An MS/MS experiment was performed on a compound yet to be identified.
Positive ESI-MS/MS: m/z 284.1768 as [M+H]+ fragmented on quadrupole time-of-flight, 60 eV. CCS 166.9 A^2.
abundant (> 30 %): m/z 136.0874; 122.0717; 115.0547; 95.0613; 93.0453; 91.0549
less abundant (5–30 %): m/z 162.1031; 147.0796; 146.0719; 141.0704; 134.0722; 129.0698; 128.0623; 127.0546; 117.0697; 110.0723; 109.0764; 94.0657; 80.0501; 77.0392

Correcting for [M+H]+, the parent compound comes out at 284.1768 - 1.0073 = 283.1695 Da.
There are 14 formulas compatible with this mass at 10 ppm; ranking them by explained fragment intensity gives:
C17H21N3O +3.7 ppm, 100%
C10H18FN9 +9.2 ppm, 99%
C14H22FN3O2 -0.3 ppm, 82%
C14H25N3OS -8.2 ppm, 77%
C7H19F2N9O +5.2 ppm, 35%
Most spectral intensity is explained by C17H21N3O; it sits at +3.7 ppm with RDBE 9.
The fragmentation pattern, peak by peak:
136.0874 C7H10N3+, loss of C10H12O
128.0623 C10H8+, loss of C7H14N3O
122.0717 C6H8N3+, loss of C11H14O
115.0547 C9H7+, loss of C8H15N3O
95.0613 C5H7N2+, loss of C12H15NO
93.0453 C5H5N2+, loss of C12H17NO
91.0549 C7H7+, loss of C10H15N3O; benzyl/tropylium
Assign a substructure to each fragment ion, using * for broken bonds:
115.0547 *CCC(*)c1ccccc1
95.0613 *c1ncc(C)cn1
93.0453 *c1ncc(C)cn1
91.0549 *C(*)c1ccccc1
Spectrum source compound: Cc1cnc(N2CCC(c3ccccc3)C(CO)C2)nc1, C17H21N3O.
